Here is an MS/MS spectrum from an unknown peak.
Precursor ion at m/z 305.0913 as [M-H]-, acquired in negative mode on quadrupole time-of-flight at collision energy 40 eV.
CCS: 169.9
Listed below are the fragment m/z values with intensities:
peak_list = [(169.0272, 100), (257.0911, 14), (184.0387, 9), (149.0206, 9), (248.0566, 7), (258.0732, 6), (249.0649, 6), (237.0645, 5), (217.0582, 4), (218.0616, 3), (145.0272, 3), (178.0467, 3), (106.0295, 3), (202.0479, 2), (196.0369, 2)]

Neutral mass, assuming [M-H]-: 305.0913 + 1.0073 = 306.0986 Da.
Mass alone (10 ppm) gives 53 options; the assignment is C16H13F3N2O, error +1.9 ppm, RDBE 10.
MS2 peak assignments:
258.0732 C15H10F2NO-, loss of CH2FN
249.0649 C13H8F3N2-, loss of C3H4O
248.0566 C13H7F3N2-, loss of C3H5O
169.0272 C9H4F3-, loss of C7H8N2O
149.0206 C9H3F2-, loss of C7H9FN2O
Cleavage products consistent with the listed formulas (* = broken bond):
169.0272 *C#Cc1ccc(C(F)(F)F)cc1
Everything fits N#CC1(CC(=O)NCC#Cc2ccc(C(F)(F)F)cc2)CC1, a C16H13F3N2O molecule.
